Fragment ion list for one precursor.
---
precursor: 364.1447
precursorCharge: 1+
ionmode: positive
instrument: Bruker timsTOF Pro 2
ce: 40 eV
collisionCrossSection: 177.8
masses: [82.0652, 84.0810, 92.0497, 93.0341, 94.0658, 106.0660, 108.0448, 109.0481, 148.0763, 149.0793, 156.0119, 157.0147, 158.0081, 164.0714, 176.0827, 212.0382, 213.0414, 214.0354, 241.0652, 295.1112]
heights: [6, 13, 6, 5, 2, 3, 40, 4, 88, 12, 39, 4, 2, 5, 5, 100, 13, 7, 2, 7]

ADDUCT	[M+H]+
FORMULA	C16H21N5O3S
SMILES	CCC(=O)Nc1ccc(S(=O)(=O)N2CCCC(n3cncn3)C2)cc1
